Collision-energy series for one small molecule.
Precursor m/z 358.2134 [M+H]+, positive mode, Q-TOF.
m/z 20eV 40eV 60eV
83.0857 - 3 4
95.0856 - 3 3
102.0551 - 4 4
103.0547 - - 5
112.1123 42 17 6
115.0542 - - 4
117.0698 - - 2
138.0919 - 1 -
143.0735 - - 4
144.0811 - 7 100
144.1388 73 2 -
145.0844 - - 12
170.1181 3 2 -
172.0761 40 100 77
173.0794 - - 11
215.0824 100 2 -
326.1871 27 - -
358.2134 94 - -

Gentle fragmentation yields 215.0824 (C12H11N2O2+) as the main ion, while stronger fragmentation makes 144.0811 (C10H10N+) the main ion.
Which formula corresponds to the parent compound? C20H27N3O3
Common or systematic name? 4-methoxy-4-methyl-N-[(1-methyl-2-oxo-1,2-dihydroquinolin-3-yl)methyl]azepane-1-carboxamide
Deduced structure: Cn1c(=O)c(CNC(=O)N2CCCC(C)(OC)CC2)cc2ccccc21
